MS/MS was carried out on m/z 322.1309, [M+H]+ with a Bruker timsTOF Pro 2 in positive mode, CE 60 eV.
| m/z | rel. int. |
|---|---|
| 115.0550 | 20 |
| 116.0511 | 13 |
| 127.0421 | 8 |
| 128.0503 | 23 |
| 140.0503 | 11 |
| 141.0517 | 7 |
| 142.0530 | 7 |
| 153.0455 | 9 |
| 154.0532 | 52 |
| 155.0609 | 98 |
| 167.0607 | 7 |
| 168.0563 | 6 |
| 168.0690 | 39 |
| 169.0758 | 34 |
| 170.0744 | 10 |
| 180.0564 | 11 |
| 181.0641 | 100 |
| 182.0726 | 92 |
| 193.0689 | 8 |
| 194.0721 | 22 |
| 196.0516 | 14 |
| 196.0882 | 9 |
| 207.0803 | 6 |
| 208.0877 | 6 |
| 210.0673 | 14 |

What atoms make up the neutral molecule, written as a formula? C17H15N5O2. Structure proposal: Cc1nnc(C2CN(c3c(C#N)cnc4ccccc34)CCO2)o1.
